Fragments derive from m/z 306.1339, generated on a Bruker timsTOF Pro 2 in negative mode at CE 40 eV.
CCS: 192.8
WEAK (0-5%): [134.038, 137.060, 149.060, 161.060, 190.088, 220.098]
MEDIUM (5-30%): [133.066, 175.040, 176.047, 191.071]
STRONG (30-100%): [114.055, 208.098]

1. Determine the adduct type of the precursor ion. [M-H]-
2. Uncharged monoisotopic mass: 307.1420
3. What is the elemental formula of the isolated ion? C16H20NO5-
4. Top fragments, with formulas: 208.098 C11H14NO3-; 191.071 C11H11O3-; 176.047 C10H8O3-; 133.066 C9H9O-; 114.055 C5H8NO2-
5. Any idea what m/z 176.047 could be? C10H8O3-
6. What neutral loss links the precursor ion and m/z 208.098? C5H6O2
7. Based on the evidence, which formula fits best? C16H21NO5
8. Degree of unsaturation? 7
9. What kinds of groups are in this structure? carboxylic acid; amide; methoxy; benzene ring; pyrrolidine
10. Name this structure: 1-[3-(3,5-dimethoxyphenyl)propanoyl]pyrrolidine-3-carboxylic acid
11. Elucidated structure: C1C(C(=O)O)CCN1C(=O)CCc1cc(OC)cc(OC)c1
